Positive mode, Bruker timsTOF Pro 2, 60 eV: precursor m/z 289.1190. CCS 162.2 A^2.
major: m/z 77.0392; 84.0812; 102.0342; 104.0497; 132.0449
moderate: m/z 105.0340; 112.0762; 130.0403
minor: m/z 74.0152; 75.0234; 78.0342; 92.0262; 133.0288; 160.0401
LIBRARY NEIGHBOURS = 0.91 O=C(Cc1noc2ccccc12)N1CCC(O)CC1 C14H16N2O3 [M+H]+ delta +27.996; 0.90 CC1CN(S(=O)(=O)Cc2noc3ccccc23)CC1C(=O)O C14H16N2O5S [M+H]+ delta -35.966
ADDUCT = [M+H]+
FORMULA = C15H16N2O4
PRECURSOR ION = C15H17N2O4+
FRAGMENTS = 132.0449 C8H6NO+, 112.0762 C6H10NO+, 105.0340 C7H5O+, 104.0497 C7H6N+, 102.0342 C7H4N+, 92.0262 C6H4O+, 84.0812 C5H10N+, 77.0392 C6H5+
SMILES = C(=O)(Cc1noc2ccccc12)N1CCCC(C(=O)O)C1
NAME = 1-[2-(1,2-benzoxazol-3-yl)acetyl]piperidine-3-carboxylic acid
